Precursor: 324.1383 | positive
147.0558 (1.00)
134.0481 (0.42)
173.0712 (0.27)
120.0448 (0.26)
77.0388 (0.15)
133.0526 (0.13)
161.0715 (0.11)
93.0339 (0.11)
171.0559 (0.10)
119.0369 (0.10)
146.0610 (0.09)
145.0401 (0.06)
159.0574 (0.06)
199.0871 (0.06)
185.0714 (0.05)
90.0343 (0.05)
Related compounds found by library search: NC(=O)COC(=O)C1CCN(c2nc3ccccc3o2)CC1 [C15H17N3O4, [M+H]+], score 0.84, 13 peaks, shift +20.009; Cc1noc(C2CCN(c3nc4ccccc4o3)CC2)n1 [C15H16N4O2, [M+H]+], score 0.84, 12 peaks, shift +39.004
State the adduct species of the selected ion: [M+H]+
Candidate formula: C15H21N3O3S
Fragment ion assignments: 173.0712 C10H9N2O+, 171.0559 C10H7N2O+, 161.0715 C9H9N2O+, 147.0558 C8H7N2O+, 134.0481 C7H6N2O+, 120.0448 C7H6NO+, 119.0369 C7H5NO+, 77.0388 C6H5+
Going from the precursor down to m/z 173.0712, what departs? C5H13NO2S
Any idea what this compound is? N-[1-(1,3-benzoxazol-2-yl)piperidin-4-yl]propane-1-sulfonamide
What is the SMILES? CCCS(=O)(=O)NC1CCN(c2nc3ccccc3o2)CC1
MS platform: Bruker timsTOF Pro 2
Which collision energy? 60 eV
CCS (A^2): 170.6
